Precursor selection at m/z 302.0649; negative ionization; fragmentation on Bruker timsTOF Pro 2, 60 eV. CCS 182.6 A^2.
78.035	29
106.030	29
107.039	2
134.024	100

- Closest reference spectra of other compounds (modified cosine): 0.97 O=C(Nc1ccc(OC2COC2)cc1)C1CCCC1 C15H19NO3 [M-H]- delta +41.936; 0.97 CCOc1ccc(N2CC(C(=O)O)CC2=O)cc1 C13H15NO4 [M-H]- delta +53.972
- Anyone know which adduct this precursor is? [M-H]-
- Top-ranked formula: C13H12F3NO4
- List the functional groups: carboxylic acid, lactam, benzene ring, trifluoromethyl
- Structure, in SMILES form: O=C(O)C1CC(=O)N(c2ccc(OCC(F)(F)F)cc2)C1
- Compound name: 5-oxo-1-[4-(2,2,2-trifluoroethoxy)phenyl]pyrrolidine-3-carboxylic acid
